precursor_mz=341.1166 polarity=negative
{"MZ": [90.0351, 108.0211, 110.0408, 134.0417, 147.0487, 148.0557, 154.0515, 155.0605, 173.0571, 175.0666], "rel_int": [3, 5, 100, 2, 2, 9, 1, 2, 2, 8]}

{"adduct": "[M-H]-", "candidate_formulas": "C9H23N6O4PS (-0.1 ppm), C16H15FN6O2 (-0.5 ppm), C9H20F2N8S2 (+5.4 ppm), C12H19N6O4P (+9.8 ppm); 72 CHNOPSFCl formulas within 10 ppm", "formula": "C16H15FN6O2", "fragments": "175.0666 C10H8FN2-", "smiles": "Cc1cc(C(=O)Nc2cnn(CC(N)=O)c2)nn1-c1ccc(F)cc1", "name": "N-[1-(carbamoylmethyl)-1H-pyrazol-4-yl]-1-(4-fluorophenyl)-5-methyl-1H-pyrazole-3-carboxamide", "instrument": "Bruker timsTOF Pro 2", "collision_energy": "60 eV", "ccs": "192.0"}
